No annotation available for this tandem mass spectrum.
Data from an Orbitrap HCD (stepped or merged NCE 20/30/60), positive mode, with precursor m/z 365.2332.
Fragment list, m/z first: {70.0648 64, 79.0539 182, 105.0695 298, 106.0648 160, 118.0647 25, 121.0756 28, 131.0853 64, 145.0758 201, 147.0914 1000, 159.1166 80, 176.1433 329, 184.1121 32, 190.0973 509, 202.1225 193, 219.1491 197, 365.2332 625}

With [M+H]+ as the ion type, we get M = 365.2332 - 1.0073 = 364.2259.
Candidates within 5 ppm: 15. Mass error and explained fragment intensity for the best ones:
C12H26F2N10O 0.0 ppm, 44%
C22H28N4O -1.1 ppm, 100%
C14H30ClFN8 -1.9 ppm, 34%
C15H25FN10 +3.2 ppm, 73%
C19H29FN4O2 -4.2 ppm, 100%
Result: C22H28N4O (-1.1 ppm, RDBE 11). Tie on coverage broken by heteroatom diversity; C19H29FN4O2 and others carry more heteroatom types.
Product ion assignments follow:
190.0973 C10H12N3O+, loss of C12H17N
176.1433 C12H18N+, loss of C10H11N3O
147.0914 C9H11N2+, loss of C13H18N2O
145.0758 C9H9N2+, loss of C13H20N2O
105.0695 C8H9+, loss of C14H20N4O
Final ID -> Cc1ccc(CC2CCCN2C(=O)NC2CCCc3nc(C)ncc32)cc1 | C22H28N4O
